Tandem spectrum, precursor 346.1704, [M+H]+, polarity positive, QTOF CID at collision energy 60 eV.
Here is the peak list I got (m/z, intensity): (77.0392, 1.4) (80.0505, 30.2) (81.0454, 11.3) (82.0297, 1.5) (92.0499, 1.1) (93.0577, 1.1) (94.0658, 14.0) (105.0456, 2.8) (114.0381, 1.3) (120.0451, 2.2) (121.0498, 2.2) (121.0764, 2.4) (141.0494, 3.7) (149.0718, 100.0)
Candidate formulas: C17H23N5OS (+2.3 ppm), C15H28N3O2PS (-2.5 ppm), C12H29FN3O3PS (-5.8 ppm), C12H23F4N5S (+6.1 ppm); 45 CHNOPSFCl formulas within 10 ppm
Formula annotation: C17H23N5OS
Which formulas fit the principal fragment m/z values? 149.0718 C8H9N2O+, 141.0494 C6H9N2S+, 94.0658 C6H8N+, 81.0454 C4H5N2+, 80.0505 C5H6N+
Neutral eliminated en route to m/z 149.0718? C9H15N3S
Resolved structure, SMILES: c1c(C2CC2)nn(C)c1C(=O)N1CCN(c2nc(C)cs2)C(C)C1
